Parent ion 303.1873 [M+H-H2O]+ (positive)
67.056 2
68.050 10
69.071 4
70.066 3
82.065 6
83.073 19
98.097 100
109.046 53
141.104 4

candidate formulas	C18H25FN2O2 (+1.8 ppm), C17H30ClFO2 (-3.9 ppm), C13H28N4O3S (+7.4 ppm), C15H29FN2O2S (-8.7 ppm), C16H24F4N2 (+9.5 ppm); 18 CHNOPSFCl formulas within 10 ppm
formula	C18H25FN2O2
smiles	CN(CC(O)C1CC1)C(=O)NCC1(c2ccc(F)cc2)CCC1
instrument	Bruker timsTOF Pro 2
collision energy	40 eV
ccs	170.2
